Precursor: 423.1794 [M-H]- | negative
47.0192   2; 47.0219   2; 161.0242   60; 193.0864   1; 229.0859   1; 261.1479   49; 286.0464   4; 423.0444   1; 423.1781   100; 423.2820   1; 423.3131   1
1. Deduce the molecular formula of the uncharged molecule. C25H28O6
2. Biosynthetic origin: Shikimates and Phenylpropanoids; Isoflavonoids; Isoflavanones
3. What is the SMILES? CC(C)=CCc1c(O)c(CC=C(C)C)c2c(c1O)C(=O)C(c1ccc(O)cc1O)CO2
4. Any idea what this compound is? Orientanol E
5. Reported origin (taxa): Erythrina variegata, Erythrina addisoniae
6. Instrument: Orbitrap ID-X
7. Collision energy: NCE 20%
